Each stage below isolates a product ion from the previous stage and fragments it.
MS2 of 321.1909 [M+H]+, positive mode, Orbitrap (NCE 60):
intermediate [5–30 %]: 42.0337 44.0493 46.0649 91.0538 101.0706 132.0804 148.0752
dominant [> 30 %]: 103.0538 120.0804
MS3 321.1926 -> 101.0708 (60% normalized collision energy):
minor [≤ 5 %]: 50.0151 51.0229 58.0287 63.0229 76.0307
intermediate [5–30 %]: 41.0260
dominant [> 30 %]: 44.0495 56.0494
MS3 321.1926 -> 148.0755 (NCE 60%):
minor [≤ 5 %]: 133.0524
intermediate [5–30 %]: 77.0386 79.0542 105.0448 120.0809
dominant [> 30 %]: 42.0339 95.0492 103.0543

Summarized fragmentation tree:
C16H25N4O3+ -(C12H16N2O2)-> C4H9N2O+
C16H25N4O3+ -(C7H15N3O2)-> C9H10NO+
Formula: C16H24N4O3
Smiles: CN(C)C(=O)C(C)NC(=O)CNC(C)(C(N)=O)c1ccccc1
